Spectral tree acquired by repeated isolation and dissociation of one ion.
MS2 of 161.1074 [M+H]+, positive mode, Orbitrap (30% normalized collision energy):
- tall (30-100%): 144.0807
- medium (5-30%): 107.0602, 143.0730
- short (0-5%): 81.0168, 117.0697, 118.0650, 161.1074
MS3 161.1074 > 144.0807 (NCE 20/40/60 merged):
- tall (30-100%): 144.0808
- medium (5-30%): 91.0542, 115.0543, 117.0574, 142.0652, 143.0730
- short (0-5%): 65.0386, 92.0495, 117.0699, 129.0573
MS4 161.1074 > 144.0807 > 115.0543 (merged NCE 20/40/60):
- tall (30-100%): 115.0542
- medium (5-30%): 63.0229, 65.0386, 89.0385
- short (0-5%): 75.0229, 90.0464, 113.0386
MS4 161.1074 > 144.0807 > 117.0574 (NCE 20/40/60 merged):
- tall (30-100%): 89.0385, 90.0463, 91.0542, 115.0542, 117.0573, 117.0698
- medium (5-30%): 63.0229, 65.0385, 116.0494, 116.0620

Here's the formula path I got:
C10H13N2+ -(H3N)-> C10H10N+ -(CH3N)-> C9H7+
C10H13N2+ -(H3N)-> C10H10N+ -(C2H3)-> C8H7N+
What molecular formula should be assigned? C10H12N2
What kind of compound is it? Amines
Compound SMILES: C1=CCC(c2cccnc2)NC1
Chemical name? Anatabine
Exam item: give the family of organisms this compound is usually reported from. Solanaceae
